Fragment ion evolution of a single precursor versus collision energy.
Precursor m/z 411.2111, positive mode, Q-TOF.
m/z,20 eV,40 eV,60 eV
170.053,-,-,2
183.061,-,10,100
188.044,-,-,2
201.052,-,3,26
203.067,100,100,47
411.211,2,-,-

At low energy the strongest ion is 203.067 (C13H9F2+), but at high energy 183.061 (C13H8F+) outgrows it.
{"adduct": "[M+H]+", "formula": "C22H24F2N6", "smiles": "Fc1ccc(C(c2ccc(F)cc2)N2CCN(Cc3nnnn3C3CC3)CC2)cc1"}
